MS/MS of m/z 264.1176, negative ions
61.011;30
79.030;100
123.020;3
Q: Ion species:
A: [M-H]-
Q: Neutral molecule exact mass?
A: 265.1249
Q: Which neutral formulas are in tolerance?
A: C13H19N3OS (0.0 ppm), C12H21ClFNO2 (+1.5 ppm), C11H21FNO3P (+2.1 ppm), C10H17F2N3O3 (+4.1 ppm), C10H20FN3O2S (-4.3 ppm)
Q: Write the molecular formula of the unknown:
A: C13H19N3OS
Q: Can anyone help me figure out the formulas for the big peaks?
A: 79.030 C4H3N2-, 61.011 C2H5S-
Q: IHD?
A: 6
Q: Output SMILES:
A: CCSC1CCCC(NC(=O)c2cncnc2)C1
Q: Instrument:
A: Orbitrap ID-X
Q: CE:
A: 60% (normalized)
